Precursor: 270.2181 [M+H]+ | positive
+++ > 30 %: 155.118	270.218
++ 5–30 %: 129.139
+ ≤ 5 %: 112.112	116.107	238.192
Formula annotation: C14H27N3O2. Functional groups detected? methoxy, tertiary amine, urea. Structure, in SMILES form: COC1(CNC(=O)NC2CCC(N(C)C)C2)CCC1. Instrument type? Bruker timsTOF Pro 2. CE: 20 eV. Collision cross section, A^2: 166.2.
